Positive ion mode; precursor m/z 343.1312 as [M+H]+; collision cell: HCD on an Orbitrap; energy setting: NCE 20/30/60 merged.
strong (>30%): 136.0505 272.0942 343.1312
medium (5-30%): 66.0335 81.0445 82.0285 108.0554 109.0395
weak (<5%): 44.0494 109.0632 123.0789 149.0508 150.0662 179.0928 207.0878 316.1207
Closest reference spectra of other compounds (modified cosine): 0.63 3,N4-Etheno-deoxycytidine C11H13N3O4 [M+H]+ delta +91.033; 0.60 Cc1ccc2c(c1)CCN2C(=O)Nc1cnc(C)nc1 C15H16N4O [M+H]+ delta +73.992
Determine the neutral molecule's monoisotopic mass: 342.1241
Formula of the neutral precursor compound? C16H15FN6O2
Functional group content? amide; benzene ring; pyrimidine; aryl fluoride
Give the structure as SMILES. CNC(=O)CN(C)c1ncncc1-c1nc(-c2ccccc2F)no1
